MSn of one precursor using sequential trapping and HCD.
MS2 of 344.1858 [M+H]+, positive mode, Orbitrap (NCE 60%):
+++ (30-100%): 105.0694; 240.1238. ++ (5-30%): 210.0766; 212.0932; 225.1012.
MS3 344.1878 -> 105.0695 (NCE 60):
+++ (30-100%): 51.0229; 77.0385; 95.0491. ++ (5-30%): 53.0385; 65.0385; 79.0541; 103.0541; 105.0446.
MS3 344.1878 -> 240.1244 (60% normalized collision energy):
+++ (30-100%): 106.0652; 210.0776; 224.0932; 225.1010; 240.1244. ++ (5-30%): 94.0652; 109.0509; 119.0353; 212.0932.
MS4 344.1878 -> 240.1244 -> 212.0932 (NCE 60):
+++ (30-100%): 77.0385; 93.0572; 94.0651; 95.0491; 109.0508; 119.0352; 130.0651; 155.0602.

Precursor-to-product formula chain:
C21H22N5+ -(C13H13N5)-> C8H9+
C21H22N5+ -(C8H8)-> C13H14N5+ -(C2H4)-> C11H10N5+
Elemental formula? C21H21N5
Write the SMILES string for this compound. CCc1ccc(Nc2ncnc3c2cnn3Cc2ccc(C)cc2)cc1
